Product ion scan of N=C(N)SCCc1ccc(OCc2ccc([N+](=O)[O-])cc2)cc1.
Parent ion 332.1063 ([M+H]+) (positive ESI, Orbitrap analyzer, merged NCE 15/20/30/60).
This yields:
small, up to 5%: m/z 120.0568
medium, 5 to 30%: m/z 332.1074 / 136.0391 / 107.0489
large, over 30%: m/z 256.0972 / 78.0462 / 106.0411
